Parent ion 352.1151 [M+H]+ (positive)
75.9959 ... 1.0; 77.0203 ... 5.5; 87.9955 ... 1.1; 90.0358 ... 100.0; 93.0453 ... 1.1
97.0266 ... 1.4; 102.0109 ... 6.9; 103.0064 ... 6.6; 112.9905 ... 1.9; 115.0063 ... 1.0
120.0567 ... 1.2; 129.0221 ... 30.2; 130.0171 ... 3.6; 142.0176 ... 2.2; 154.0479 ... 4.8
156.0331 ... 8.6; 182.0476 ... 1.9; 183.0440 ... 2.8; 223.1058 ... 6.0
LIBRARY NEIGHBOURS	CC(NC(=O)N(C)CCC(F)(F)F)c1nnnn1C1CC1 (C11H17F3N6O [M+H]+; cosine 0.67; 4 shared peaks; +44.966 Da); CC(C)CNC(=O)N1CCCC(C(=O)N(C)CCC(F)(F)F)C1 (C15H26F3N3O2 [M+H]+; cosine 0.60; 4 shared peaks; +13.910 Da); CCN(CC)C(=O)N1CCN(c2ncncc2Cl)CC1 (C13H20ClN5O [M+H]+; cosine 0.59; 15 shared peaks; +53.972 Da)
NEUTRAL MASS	351.1074
CANDIDATE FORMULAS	C18H16F3NO3 (-1.2 ppm), C13H17ClF3N5O (+1.3 ppm), C13H14FN7O4 (-3.7 ppm), C11H23ClFNO8 (-5.1 ppm), C14H20F3N3S2 (+7.8 ppm); 90 CHNOPSFCl formulas within 10 ppm
FORMULA	C13H17ClF3N5O
RDBE	6
SMILES	CN(CCC(F)(F)F)C(=O)N1CCN(c2ncncc2Cl)CC1
INSTRUMENT	Bruker timsTOF Pro 2
COLLISION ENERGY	60 eV
CCS	167.3
